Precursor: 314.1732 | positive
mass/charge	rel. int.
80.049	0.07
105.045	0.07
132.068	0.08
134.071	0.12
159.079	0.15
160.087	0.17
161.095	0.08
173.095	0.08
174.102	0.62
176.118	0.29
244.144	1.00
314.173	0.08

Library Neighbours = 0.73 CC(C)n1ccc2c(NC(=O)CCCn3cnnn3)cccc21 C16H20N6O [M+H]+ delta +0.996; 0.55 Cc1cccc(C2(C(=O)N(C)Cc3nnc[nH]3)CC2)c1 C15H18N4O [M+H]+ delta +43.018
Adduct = [M+H]+
Formula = C15H19N7O
Rdbe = 10
Smiles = CC(C)c1nc2ccc(NC(=O)CCCn3cnnn3)cc2[nH]1
Instrument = Orbitrap ID-X, MSn scans merged into one pseudo-MS2
Collision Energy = stepped or merged NCE 20/30/40/60
